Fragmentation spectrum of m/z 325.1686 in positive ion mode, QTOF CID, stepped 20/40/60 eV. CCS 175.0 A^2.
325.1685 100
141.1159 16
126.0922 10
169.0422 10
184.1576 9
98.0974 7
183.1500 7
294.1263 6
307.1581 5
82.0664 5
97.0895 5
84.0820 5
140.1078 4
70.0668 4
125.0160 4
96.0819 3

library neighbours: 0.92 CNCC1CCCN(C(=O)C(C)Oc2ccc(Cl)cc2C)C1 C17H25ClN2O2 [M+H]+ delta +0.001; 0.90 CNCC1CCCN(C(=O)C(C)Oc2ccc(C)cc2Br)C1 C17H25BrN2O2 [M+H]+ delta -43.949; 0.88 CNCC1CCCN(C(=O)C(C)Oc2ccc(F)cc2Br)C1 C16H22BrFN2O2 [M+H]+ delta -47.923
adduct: [M+H]+
candidate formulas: C17H25ClN2O2 (+2.7 ppm), C11H20N10S (+6.2 ppm), C12H23ClF2N6 (-8.5 ppm), C22H25Cl (-9.7 ppm); 34 CHNOPSFCl formulas within 10 ppm
formula: C17H25ClN2O2
diagnostic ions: 84.0820 = tetrahydropyridinium (piperidine type)
smiles: CNCC1CCCN(C(=O)C(C)Oc2cc(C)ccc2Cl)C1
